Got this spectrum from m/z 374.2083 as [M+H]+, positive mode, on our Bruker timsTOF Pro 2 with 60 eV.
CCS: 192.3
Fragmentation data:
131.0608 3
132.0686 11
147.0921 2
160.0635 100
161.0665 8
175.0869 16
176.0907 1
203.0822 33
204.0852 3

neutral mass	373.2002
fragments	203.0822 C11H11N2O2+; 175.0869 C10H11N2O+; 160.0635 C9H8N2O+; 132.0686 C8H8N2+
formula	C20H27N3O4
rdbe	9
groups	amide, lactam, aniline nitrogen, benzene ring
smiles	CC1C(=O)Nc2cc(C(=O)N3CCOCC4(CCOCC4)C3)ccc2N1C
